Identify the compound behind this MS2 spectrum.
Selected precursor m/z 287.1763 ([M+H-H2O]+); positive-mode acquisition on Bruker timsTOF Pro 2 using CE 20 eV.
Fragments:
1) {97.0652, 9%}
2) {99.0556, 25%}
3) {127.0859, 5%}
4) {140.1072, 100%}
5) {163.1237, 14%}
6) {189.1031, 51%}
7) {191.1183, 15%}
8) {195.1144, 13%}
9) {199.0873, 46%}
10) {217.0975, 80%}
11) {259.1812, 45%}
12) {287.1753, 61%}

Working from [M+H-H2O]+: M = 287.1763 + 17.0033 = 304.1796 Da.
Neutral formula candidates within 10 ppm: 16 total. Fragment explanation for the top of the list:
C10H24N8OS +0.7 ppm, 56%
C17H24N2O3 +2.9 ppm, 100%
C12H25ClN6O +5.8 ppm, 80%
C11H25N6O2P +6.3 ppm, 84%
C10H21FN8O2 +8.0 ppm, 97%
The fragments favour C17H24N2O3 (+2.9 ppm; RDBE 7).
How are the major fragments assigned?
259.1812 C16H23N2O+, loss of carbon monoxide (CO)
217.0975 C12H13N2O2+, loss of C5H10
199.0873 C12H11N2O+, loss of C5H12O
191.1183 C11H15N2O+, loss of C6H8O
189.1031 C11H13N2O+, loss of C6H10O
140.1072 C8H14NO+, loss of C9H9NO
99.0556 C4H7N2O+, loss of C13H16O
Structure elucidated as COCc1ccc(C2CCCN2C(=O)NC2C=CCCC2)o1; its formula is C17H24N2O3.
